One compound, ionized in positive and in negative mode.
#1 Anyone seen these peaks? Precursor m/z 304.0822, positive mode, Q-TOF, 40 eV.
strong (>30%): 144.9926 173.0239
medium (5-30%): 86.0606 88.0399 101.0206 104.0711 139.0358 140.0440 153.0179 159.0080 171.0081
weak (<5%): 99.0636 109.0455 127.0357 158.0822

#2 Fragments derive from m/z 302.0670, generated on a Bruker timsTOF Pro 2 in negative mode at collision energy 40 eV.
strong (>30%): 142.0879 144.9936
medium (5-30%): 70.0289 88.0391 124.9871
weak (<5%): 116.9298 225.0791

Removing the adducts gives 303.0749 from 304.0822 as [M+H]+, 303.0743 from 302.0670 as [M-H]-.
1. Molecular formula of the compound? C13H15F2NO3S
2. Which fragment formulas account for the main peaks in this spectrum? from the [M-H]- precursor, 142.0879 C7H12NO2-; 124.9871 C6H2FS-; 88.0391 C3H6NO2-; 70.0289 C3H4NO-
3. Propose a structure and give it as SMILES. CN(CCC(=O)O)C(=O)CCSc1cc(F)ccc1F
